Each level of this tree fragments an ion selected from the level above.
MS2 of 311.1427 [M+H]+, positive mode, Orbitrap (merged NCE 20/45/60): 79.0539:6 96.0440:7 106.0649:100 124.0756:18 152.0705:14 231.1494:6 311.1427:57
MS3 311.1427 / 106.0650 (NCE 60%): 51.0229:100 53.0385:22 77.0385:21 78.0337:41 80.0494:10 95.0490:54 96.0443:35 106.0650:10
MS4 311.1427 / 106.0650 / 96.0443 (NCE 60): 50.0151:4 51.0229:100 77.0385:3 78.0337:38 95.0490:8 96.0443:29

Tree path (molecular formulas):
C15H23N2O3S+, minus C8H15NO3S gives C7H8N+
Identify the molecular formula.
C15H22N2O3S
SMILES:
CCc1cccnc1C(=O)N1CCCC(S(C)(=O)=O)CC1
